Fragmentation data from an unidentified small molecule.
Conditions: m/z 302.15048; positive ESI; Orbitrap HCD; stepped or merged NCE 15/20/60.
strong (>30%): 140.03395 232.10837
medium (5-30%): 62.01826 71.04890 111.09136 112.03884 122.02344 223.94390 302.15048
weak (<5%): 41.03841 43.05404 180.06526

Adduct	[M+H]+
Fragments	232.10837 C12H14N3O2+, 122.02344 C6H4NO2+, 71.04890 C4H7O+
Formula	C16H19N3O3
Smiles	N#CC1CCN(C(=O)c2cccnc2OC2CCOC2)CC1
Name	1-[2-(oxolan-3-yloxy)pyridine-3-carbonyl]piperidine-4-carbonitrile
